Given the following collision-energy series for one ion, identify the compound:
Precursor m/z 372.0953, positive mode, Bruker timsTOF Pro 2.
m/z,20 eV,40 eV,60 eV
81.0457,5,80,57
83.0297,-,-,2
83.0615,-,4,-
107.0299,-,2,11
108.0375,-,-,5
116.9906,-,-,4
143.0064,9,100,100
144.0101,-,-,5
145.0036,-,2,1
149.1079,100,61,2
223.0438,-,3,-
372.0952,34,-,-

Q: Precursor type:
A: [M+H]+
Q: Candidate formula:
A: C16H19ClFN3O2S
Q: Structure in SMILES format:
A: O=S(=O)(Cc1ccc(Cl)c(F)c1)NCc1ccn(C2CCCC2)n1
